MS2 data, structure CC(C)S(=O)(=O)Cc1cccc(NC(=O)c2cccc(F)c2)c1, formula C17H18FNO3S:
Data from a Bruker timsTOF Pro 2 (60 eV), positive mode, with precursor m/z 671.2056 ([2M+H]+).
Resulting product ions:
tall: [228.080]
medium: [132.044 [C8H6NO+] 132.047]
short: [110.062 111.068 142.033 160.040 180.086]
CCS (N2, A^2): 234.9
